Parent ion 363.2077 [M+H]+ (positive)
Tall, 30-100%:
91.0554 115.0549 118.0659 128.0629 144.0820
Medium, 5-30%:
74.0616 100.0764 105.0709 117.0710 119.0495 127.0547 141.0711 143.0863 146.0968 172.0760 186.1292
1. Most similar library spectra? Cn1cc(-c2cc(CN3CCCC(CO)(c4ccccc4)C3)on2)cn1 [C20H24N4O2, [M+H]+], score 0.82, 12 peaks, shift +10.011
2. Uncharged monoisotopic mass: 362.1994
3. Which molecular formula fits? C23H26N2O2
4. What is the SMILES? Cc1ccc(-c2cc(CN3CCC(c4ccccc4)C(CO)C3)on2)cc1
5. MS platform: Bruker timsTOF Pro 2
6. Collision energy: 60 eV
7. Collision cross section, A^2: 198.2
